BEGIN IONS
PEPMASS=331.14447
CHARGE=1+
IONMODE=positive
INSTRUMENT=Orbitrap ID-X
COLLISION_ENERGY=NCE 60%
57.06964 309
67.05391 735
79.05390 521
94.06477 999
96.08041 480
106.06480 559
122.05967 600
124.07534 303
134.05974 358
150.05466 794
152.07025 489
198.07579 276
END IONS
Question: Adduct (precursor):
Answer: [M+H]+
Question: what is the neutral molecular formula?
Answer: C18H19FN2O3
Question: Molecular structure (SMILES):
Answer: O=C(c1coc(C2CCOCC2)n1)N1CCCc2ccc(F)cc21
